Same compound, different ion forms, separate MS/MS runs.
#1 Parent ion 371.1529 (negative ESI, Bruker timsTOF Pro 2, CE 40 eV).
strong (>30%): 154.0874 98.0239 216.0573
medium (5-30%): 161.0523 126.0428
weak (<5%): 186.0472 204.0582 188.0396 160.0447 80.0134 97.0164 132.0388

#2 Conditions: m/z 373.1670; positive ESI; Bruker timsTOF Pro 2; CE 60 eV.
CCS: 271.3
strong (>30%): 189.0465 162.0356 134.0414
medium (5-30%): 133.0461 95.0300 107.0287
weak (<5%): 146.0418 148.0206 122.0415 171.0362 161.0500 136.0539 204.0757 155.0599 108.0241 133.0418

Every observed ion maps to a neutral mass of 372.1602 from 371.1529 as [M-H]-; 372.1597 from 373.1670 as [M+H]+.
FORMULA	C19H21FN4O3
FRAGMENTS	from the [M+H]+ precursor, 189.0465 C10H6FN2O+, 146.0418 C9H5FN+, 95.0300 C6H4F+
SMILES	CC(C)(C)OCc1cc(CNC(=O)c2c[nH]nc2-c2ccc(F)cc2)no1
